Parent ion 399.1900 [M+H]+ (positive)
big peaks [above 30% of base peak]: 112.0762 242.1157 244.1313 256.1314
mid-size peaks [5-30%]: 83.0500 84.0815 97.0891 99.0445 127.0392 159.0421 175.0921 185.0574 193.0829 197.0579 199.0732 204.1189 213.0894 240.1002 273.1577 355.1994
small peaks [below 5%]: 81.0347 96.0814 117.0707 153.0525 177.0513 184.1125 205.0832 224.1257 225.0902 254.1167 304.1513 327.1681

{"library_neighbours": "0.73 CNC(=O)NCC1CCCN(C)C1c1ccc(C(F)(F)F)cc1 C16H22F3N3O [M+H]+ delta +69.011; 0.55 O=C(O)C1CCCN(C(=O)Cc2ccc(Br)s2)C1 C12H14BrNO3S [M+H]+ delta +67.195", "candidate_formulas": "C15H31N2O8P (+2.3 ppm), C20H25F3N2O3 (+2.5 ppm), C16H28F2N2O7 (-9.4 ppm); 98 CHNOPSFCl formulas within 10 ppm", "formula": "C20H25F3N2O3", "diagnostic_ions": "84.0815 = tetrahydropyridinium (piperidine type)", "groups": "carboxylic acid; amide; tertiary amine; benzene ring; piperidine; trifluoromethyl", "name": "1-[({1-methyl-2-[4-(trifluoromethyl)phenyl]piperidin-3-yl}methyl)carbamoyl]cyclobutane-1-carboxylic acid", "smiles": "CN1CCCC(CNC(=O)C2(C(=O)O)CCC2)C1c1ccc(C(F)(F)F)cc1", "instrument": "Bruker timsTOF Pro 2", "collision_energy": "40 eV", "ccs": "194.3"}
